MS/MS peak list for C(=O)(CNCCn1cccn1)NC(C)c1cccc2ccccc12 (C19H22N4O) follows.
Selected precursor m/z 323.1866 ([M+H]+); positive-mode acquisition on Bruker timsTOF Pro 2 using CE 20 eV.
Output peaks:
101.0712	21
124.0874	85
155.0862	999
169.1091	178
323.1869	111
Collision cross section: 178.4
